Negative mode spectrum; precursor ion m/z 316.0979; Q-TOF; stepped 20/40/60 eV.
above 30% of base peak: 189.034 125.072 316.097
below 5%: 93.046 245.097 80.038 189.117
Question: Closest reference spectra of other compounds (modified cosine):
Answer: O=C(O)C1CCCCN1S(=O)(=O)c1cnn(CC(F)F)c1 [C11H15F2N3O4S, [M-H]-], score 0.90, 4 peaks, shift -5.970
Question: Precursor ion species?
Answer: [M-H]-
Question: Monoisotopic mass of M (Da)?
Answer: 317.1045
Question: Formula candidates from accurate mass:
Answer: C18H17F2NS (+0.6 ppm), C12H19N3O5S (+2.0 ppm), C10H21F2N3O2S2 (+2.7 ppm); 54 CHNOPSFCl formulas within 10 ppm
Question: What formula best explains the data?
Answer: C12H19N3O5S
Question: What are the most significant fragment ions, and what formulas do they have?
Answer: 189.034 C6H9N2O3S-, 125.072 C6H9N2O-, 93.046 C5H5N2-
Question: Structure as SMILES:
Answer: c1c(S(=O)(=O)N2CCCCC2C(=O)O)cnn1CCOC
